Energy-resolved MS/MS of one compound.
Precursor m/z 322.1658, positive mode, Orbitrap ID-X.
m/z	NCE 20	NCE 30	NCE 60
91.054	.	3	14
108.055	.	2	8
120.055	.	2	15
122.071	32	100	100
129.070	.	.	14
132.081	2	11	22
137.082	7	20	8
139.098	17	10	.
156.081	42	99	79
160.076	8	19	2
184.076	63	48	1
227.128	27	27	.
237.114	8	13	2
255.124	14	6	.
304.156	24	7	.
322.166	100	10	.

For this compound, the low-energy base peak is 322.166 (C18H20N5O+) and the high-energy base peak is 122.071 (C6H8N3+).
1. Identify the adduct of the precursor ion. [M+H]+
2. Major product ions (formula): 304.156 C18H18N5+; 255.124 C14H15N4O+; 237.114 C14H13N4+; 227.128 C13H15N4+; 184.076 C12H10NO+; 160.076 C10H10NO+; 156.081 C11H10N+; 139.098 C6H11N4+
3. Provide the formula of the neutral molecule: C18H19N5O
4. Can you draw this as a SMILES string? O=C(NCCNc1ncccn1)C(c1ccccc1)n1cccc1
